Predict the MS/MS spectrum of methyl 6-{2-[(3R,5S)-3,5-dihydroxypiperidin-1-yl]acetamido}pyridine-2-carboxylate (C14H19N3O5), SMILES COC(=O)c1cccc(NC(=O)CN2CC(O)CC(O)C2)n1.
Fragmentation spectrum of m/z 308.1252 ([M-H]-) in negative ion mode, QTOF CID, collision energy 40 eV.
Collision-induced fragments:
s (above 30% of base peak): [151.051 [C7H7N2O2-]]
m (5-30%): [92.038 93.046 [C5H5N2-]]
w (below 5%): [123.057 [C6H7N2O-]]
CCS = 175.3
